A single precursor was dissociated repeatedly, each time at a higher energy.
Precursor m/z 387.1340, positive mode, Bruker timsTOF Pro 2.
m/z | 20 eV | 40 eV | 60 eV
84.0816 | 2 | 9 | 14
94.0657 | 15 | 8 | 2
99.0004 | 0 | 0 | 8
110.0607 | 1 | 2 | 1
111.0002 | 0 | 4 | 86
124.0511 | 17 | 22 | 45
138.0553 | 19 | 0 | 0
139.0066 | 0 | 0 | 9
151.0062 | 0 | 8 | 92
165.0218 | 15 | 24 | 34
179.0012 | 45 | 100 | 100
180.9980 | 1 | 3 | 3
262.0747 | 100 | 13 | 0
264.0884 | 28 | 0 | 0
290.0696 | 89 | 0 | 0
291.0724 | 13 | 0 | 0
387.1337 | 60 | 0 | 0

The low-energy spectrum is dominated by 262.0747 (C13H13ClN3O+), the high-energy spectrum by 179.0012 (C8H4ClN2O+).
1. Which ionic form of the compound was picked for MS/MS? [M+H]+
2. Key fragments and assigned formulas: 290.0696 C14H13ClN3O2+; 262.0747 C13H13ClN3O+; 179.0012 C8H4ClN2O+; 165.0218 C8H6ClN2+; 151.0062 C7H4ClN2+; 124.0511 C5H6N3O+; 111.0002 C6H4Cl+; 94.0657 C6H8N+
3. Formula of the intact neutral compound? C18H19ClN6O2
4. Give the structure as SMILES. Cn1cc(NC(=O)N2CCCC(c3nc(-c4ccc(Cl)cc4)no3)C2)cn1
